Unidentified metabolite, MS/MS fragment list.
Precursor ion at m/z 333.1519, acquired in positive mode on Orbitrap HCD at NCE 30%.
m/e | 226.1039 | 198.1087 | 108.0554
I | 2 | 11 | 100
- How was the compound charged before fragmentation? [M+H]+
- Assigned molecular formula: C17H18F2N4O
- functional_groups: amide, secondary amine, benzene ring, piperidine, pyrazole, aryl fluoride
- Translate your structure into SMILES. O=C(C1NCc2[nH]ncc21)N1CCC(c2cccc(F)c2F)CC1
